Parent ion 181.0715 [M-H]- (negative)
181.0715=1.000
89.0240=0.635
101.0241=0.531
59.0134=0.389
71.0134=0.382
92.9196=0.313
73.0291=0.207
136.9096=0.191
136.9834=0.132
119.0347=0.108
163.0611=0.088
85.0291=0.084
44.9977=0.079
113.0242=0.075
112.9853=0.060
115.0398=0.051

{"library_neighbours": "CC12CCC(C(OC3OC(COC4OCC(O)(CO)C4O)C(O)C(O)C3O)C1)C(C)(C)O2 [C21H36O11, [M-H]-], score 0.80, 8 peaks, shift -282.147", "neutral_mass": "182.0790", "formula": "C6H14O6", "fragments": "163.0611 C6H11O5-; 119.0347 C4H7O4-; 101.0241 C4H5O3-; 89.0240 C3H5O3-; 85.0291 C4H5O2-; 73.0291 C3H5O2-; 71.0134 C3H3O2-; 59.0134 C2H3O2-", "rdbe": "0", "instrument": "Orbitrap ID-X", "collision_energy": "NCE 20%"}
